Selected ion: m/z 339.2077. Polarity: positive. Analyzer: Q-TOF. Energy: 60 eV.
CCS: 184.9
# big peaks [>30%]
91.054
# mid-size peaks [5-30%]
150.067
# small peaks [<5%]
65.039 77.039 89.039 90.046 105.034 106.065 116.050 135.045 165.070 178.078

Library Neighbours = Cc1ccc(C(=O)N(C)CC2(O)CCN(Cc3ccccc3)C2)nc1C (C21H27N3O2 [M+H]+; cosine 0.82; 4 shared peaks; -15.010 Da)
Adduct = [M+H]+
Formula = C21H26N2O2
Smiles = CCC(C)N(Cc1ccccc1)C(=O)c1ccc(CNC(C)=O)cc1
